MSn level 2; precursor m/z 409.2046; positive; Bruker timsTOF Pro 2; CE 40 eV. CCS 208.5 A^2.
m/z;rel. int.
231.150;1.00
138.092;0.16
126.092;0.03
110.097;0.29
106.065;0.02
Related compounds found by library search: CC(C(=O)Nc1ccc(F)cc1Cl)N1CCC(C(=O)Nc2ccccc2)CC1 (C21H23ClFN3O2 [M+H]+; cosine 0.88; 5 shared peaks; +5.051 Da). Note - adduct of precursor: [M+H]+. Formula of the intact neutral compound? C23H25FN4O2. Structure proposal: c1c(-c2noc(C(C)N3CCCC(C(=O)Nc4ccccc4)C3)n2)ccc(C)c1F.
